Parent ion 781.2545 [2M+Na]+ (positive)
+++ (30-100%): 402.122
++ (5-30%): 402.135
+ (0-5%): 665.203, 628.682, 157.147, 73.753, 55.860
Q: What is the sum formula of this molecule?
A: C16H21N5O4S
Q: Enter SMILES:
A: CCOc1ccc(S(=O)(=O)NC2CCCN(c3ccnn3C)C2=O)cn1
Q: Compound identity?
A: 6-ethoxy-N-[1-(1-methyl-1H-pyrazol-5-yl)-2-oxopiperidin-3-yl]pyridine-3-sulfonamide
Q: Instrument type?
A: Bruker timsTOF Pro 2
Q: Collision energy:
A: stepped 20/40/60 eV
Q: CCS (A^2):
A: 278.6
